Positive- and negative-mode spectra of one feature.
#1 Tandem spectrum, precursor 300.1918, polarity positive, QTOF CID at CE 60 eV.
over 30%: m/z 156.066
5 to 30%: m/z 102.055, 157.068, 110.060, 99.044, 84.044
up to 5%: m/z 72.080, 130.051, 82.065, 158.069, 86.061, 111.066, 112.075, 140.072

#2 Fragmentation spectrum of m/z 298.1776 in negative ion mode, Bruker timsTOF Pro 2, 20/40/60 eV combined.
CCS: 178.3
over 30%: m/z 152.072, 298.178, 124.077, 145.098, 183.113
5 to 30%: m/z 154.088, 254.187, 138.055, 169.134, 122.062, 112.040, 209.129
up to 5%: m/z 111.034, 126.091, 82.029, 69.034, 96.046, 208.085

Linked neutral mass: 299.1845 from 300.1918 as [M+H]+; 299.1849 from 298.1776 as [M-H]-
- Give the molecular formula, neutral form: C14H25N3O4
- Which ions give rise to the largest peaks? from the [M-H]- precursor, 183.113 C9H15N2O2-, 154.088 C8H12NO2-, 152.072 C8H10NO2-, 145.098 C6H13N2O2-, 124.077 C7H10NO-
- Identify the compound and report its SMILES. CC(C)N1CC(C(=O)N(CCN(C)C)CC(=O)O)CC1=O
